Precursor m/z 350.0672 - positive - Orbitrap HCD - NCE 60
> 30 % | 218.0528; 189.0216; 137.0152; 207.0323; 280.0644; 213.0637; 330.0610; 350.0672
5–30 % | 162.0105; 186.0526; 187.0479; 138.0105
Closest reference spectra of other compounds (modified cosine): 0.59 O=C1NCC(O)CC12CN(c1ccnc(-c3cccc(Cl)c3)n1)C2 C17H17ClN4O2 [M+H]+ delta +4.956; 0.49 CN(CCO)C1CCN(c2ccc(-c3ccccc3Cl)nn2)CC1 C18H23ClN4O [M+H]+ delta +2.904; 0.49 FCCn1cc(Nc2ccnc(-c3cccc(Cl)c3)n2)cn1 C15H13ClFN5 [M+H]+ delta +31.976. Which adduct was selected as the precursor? [M+H]+. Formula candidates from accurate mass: C10H20ClNO8S (+0.3 ppm), C17H11ClF3N3 (+1.6 ppm), C9H18ClFN3O6P (-1.9 ppm); 54 CHNOPSFCl formulas within 5 ppm. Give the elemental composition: C17H11ClF3N3. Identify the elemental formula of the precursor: C17H12ClF3N3+. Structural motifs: aniline nitrogen; benzene ring; pyrimidine; trifluoromethyl; aryl chloride. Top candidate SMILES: FC(F)(F)c1ccc(Nc2nccc(-c3cccc(Cl)c3)n2)cc1.
